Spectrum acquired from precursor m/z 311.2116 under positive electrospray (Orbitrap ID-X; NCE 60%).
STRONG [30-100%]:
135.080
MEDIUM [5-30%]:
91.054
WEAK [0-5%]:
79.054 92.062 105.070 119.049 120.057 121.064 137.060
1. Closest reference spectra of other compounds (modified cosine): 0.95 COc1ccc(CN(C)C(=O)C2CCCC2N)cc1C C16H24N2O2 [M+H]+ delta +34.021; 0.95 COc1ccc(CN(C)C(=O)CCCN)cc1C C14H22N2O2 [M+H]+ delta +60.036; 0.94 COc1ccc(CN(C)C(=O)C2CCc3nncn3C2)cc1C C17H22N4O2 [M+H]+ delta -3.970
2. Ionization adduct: [M+H]+
3. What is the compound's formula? C20H26N2O
4. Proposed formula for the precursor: C20H27N2O+
5. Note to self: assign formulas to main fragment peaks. 135.080 C9H11O+, 91.054 C7H7+
6. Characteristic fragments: 91.054 = benzyl/tropylium
7. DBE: 9
8. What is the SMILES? COc1ccc(CN2CCN(c3ccccc3C)CC2)cc1C
